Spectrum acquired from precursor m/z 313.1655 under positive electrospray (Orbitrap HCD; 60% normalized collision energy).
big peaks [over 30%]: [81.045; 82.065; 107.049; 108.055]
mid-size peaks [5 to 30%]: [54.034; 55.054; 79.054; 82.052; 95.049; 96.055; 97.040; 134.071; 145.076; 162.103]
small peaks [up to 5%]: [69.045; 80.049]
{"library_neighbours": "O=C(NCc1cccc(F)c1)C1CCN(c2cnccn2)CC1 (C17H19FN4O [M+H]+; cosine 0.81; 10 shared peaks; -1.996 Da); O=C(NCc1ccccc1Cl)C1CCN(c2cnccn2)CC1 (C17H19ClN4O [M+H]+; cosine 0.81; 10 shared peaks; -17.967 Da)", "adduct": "[M+H]+", "neutral_mass": "312.1586", "formula": "C17H20N4O2", "fragments": "162.103 C9H12N3+, 134.071 C7H8N3+, 108.055 C5H6N3+, 107.049 C7H7O+, 95.049 C6H7O+, 82.065 C5H8N+, 81.045 C4H5N2+, 55.054 C4H7+", "rdbe": "10", "smiles": "O=C(NCc1cccc(O)c1)C1CCN(c2cnccn2)CC1"}
